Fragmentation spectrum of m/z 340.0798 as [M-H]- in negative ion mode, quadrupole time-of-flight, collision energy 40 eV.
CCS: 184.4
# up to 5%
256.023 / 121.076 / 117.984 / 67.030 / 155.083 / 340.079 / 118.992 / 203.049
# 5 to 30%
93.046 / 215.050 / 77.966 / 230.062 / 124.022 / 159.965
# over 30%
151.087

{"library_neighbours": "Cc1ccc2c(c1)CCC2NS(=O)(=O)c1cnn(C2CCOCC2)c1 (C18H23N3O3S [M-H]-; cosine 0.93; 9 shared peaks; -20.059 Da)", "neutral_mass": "341.0868", "candidate_formulas": "C14H19N3O3S2 (+0.9 ppm), C11H12FN7O5 (-3.9 ppm), C13H24ClNO3S2 (-4.5 ppm), C16H20ClNO3S (+5.4 ppm); 82 CHNOPSFCl formulas within 10 ppm", "formula": "C14H19N3O3S2", "fragments": "230.062 C8H12N3O3S-; 215.050 C8H11N2O3S-; 151.087 C8H11N2O-; 93.046 C5H5N2-; 77.966 NO2S-", "groups": "sulfonamide, thiophene, pyrazole", "name": "1-(oxan-4-yl)-N-[2-(thiophen-3-yl)ethyl]-1H-pyrazole-4-sulfonamide", "smiles": "n1(C2CCOCC2)cc(S(=O)(=O)NCCc2ccsc2)cn1"}
